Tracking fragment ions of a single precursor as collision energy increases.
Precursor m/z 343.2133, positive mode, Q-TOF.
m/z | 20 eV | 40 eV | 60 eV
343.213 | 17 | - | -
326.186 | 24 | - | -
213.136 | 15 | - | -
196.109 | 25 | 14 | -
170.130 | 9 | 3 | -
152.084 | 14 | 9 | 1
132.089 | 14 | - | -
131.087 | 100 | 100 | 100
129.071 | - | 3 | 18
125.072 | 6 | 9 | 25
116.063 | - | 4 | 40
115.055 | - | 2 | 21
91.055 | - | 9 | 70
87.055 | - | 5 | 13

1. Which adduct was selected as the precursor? [M+H]+
2. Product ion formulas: 326.186 C19H24N3O2+; 213.136 C9H17N4O2+; 196.109 C9H14N3O2+; 152.084 C7H10N3O+; 131.087 C10H11+; 129.071 C10H9+; 125.072 C6H9N2O+; 116.063 C9H8+
3. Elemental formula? C19H26N4O2
4. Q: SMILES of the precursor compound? O=C(NCc1ccc2c(c1)CCC2)N1CCC(N2CCNC2=O)CC1
